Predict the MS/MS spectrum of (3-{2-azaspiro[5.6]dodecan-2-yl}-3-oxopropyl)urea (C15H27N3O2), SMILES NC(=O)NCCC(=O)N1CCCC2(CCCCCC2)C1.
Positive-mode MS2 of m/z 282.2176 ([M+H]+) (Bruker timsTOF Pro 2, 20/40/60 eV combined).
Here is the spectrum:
DOMINANT [above 30% of base peak]: 222.186 [C14H24NO+]; 239.213 [C14H27N2O+]; 265.193 [C15H25N2O2+] | INTERMEDIATE [5-30%]: 95.086 [C7H11+]; 168.176 [C11H22N+]; 282.218 [C15H28N3O2+] | MINOR [below 5%]: 81.070 [C6H9+]; 109.102 [C8H13+]; 194.155 [C12H20NO+]; 210.186 [C13H24NO+]
CCS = 170.3
